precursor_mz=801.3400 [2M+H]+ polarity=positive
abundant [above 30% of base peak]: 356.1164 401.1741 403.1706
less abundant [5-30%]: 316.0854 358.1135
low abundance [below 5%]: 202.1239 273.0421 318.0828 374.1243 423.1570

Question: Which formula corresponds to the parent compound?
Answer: C21H25ClN4O2
Question: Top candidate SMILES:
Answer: CN(C)C(=O)c1cnc(NCc2ccc(C(=O)N3CCCCC3)cc2)c(Cl)c1
Question: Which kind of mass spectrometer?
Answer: Bruker timsTOF Pro 2
Question: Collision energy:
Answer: 20/40/60 eV combined
Question: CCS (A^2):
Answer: 280.2
